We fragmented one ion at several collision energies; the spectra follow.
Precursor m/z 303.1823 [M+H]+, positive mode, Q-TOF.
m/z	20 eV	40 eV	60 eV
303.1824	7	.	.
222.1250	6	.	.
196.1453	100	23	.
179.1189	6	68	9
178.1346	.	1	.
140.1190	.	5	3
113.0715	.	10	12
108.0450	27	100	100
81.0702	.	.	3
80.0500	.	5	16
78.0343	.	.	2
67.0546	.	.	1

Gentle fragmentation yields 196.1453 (C10H18N3O+) as the main ion, while stronger fragmentation makes 108.0450 (C6H6NO+) the main ion.
fragments: 196.1453 C10H18N3O+; 179.1189 C10H15N2O+; 113.0715 C5H9N2O+; 108.0450 C6H6NO+; 80.0500 C5H6N+
formula: C16H22N4O2
smiles: CCc1nnc(CC2CCC(NC(=O)c3c[nH]cc3C)C2)o1
